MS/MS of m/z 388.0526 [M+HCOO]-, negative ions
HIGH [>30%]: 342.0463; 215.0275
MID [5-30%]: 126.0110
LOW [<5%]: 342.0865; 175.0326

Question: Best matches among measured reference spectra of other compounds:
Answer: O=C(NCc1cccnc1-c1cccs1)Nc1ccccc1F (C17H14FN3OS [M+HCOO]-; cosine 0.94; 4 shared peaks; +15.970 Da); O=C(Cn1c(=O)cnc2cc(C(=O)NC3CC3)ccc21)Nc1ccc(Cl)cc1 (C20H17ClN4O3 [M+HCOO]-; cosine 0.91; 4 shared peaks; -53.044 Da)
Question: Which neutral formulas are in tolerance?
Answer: C17H14ClN3OS (-0.6 ppm), C8H16F3NO8S (-1.4 ppm), C12H11F2N5O3S (-2.0 ppm), C13H15FN3O3PS (-3.4 ppm), C18H15ClNO2P (+4.4 ppm); 48 CHNOPSFCl formulas within 5 ppm
Question: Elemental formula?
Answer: C17H14ClN3OS
Question: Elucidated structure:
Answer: O=C(NCc1ccnc(-c2cccs2)c1)Nc1ccccc1Cl
Question: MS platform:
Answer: Orbitrap ID-X
Question: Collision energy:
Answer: 15% (normalized)
